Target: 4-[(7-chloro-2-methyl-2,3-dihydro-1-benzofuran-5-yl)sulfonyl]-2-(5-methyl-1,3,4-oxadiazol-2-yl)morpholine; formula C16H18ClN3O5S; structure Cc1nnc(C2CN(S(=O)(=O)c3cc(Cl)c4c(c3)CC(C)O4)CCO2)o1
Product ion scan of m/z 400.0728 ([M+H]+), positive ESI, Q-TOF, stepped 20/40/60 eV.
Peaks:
≤ 5 %: 77.039 [C6H5+]	139.031 [C8H8Cl+]	168.078 | 5–30 %: 103.055 [C8H7+]	131.050 [C9H7O+]	132.057	232.040 | > 30 %: 167.027	183.022	230.989 [C9H8ClO3S+]	400.074 [C16H19ClN3O5S+]
CCS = 191.6
